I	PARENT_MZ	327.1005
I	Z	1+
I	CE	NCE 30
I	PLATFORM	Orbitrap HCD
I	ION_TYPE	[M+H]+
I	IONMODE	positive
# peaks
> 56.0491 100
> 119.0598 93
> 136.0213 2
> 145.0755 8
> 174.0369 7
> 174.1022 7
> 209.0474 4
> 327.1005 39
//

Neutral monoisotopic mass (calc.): 326.0934. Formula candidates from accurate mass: C12H20F2N2O2S2 (-0.6 ppm), C17H15ClN4O (-0.7 ppm), C11H19FN2O6S (-4.8 ppm), C18H10N6O (+5.0 ppm); 37 CHNOPSFCl formulas within 5 ppm. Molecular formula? C17H15ClN4O. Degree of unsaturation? 12. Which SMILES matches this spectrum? C(=O)(Nc1cccc(Cl)c1)N1CC(n2cnc3ccccc32)C1.
